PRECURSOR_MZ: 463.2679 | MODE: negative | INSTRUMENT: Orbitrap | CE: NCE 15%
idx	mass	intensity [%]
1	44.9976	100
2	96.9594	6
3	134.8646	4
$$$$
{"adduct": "[M+HCOO]-", "neutral_mass": "418.2692", "precursor_ion": "C22H35N6O5-", "formula": "C21H34N6O3", "smiles": "N(CC)c1cc(N2CCCC(CCC(=O)N3CCN(C(=O)OCC)CC3)C2)ncn1"}
